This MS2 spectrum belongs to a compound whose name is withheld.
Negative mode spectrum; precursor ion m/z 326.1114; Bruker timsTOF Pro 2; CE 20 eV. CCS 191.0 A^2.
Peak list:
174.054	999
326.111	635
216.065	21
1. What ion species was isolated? [M-H]-
2. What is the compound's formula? C15H16F3N3O2
3. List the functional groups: amide; benzene ring; trifluoromethyl
4. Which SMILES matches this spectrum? Cc1noc(CCCC(=O)Nc2ccc(C)c(C(F)(F)F)c2)n1
